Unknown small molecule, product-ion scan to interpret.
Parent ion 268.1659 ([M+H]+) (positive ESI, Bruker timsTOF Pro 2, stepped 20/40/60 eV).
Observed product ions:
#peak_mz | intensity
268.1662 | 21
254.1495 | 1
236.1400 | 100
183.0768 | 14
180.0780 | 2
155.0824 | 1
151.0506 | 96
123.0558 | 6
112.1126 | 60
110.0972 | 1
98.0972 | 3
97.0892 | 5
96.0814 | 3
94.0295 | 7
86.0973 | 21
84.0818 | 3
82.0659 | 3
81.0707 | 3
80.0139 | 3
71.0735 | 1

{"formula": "C13H21N3O3", "name": "methyl 5-[(2,2,4-trimethylpiperazin-1-yl)methyl]-1,2-oxazole-4-carboxylate", "smiles": "COC(=O)c1cnoc1CN1CCN(C)CC1(C)C"}
